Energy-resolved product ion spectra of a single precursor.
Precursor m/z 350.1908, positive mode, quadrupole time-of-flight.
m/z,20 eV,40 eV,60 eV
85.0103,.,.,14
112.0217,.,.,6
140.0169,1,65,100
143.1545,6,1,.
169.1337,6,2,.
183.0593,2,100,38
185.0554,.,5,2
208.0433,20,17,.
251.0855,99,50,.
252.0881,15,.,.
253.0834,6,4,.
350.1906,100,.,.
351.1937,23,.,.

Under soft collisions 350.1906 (C18H28N3O2S+) leads; under hard collisions 140.0169 (C6H6NOS+) leads.
1. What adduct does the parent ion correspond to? [M+H]+
2. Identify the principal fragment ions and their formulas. 251.0855 C12H15N2O2S+; 208.0433 C10H10NO2S+; 183.0593 C8H11N2OS+; 140.0169 C6H6NOS+
3. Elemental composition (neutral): C18H27N3O2S
4. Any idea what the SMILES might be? Cc1cc(NC(=O)C2CC2)sc1C(=O)NCCN(C(C)C)C1CC1
